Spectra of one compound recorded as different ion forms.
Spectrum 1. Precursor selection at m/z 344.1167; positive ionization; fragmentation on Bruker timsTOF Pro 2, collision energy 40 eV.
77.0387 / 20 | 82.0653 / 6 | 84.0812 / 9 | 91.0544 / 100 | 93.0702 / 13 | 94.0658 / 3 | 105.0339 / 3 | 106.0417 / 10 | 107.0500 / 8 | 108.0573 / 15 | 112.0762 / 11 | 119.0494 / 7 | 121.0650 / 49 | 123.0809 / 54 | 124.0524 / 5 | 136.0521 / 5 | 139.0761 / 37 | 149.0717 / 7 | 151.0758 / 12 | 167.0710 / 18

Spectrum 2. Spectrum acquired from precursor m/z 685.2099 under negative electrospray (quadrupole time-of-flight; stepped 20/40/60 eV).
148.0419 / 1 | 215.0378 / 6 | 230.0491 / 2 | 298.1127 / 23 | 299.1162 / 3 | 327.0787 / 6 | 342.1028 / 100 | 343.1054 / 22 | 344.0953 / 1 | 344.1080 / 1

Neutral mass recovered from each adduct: 343.1094 from 344.1167 as [M+H]+; 343.1086 from 685.2099 as [2M-H]-.
What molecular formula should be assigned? C15H21NO6S
Fragmentation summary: from the [2M-H]- precursor, 342.1028 C15H20NO6S-, 298.1127 C14H20NO4S-, 215.0378 C9H11O4S-
SMILES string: COc1cc(S(=O)(=O)N2CCC(C(=O)O)CC2)c(OC)cc1C
Compound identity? 1-(2,5-dimethoxy-4-methylbenzenesulfonyl)piperidine-4-carboxylic acid
